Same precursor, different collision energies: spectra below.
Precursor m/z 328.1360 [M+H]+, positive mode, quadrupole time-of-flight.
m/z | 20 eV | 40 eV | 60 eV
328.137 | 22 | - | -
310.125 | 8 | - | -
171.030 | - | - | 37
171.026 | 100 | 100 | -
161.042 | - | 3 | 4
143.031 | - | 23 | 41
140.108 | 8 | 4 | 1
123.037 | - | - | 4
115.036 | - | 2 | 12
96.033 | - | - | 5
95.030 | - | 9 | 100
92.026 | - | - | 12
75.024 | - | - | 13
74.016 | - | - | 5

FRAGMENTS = 171.030 C10H5NO2+; 171.026 C8H5F2O2+; 143.031 C7H5F2O+; 115.036 C6H5F2+
FORMULA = C16H19F2NO4
SMILES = O=C(O)CCC1CCCCN1C(=O)c1cccc(OC(F)F)c1
